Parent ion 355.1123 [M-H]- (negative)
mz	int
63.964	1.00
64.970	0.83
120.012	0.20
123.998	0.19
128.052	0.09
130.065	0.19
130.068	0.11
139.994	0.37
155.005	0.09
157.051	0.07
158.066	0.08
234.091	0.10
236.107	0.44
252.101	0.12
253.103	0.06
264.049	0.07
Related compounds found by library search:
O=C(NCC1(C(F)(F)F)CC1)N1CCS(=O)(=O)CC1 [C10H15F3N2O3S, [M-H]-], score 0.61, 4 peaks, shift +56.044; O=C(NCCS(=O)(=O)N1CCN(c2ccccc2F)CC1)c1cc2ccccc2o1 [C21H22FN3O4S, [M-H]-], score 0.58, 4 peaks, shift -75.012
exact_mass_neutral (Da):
356.1195
Composition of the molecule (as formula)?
C19H20N2O3S
Structure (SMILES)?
O=C(c1cccc(S(=O)(=O)NC2CC2)c1)N1CCc2ccccc2C1
Which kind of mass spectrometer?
Bruker timsTOF Pro 2
Energy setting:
60 eV
Collision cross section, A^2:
187.1
